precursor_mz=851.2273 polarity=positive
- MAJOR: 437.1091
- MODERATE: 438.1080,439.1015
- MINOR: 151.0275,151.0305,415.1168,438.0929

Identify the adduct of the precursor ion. [2M+Na]+. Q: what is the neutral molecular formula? C20H22N4O2S2. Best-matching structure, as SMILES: Cc1cnc(CNC(=O)Cc2sc(N3CCOCC3)nc2-c2ccccc2)s1. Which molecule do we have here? N-[(5-methyl-1,3-thiazol-2-yl)methyl]-2-[2-(morpholin-4-yl)-4-phenyl-1,3-thiazol-5-yl]acetamide. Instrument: Bruker timsTOF Pro 2. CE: 60 eV. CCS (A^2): 285.1.
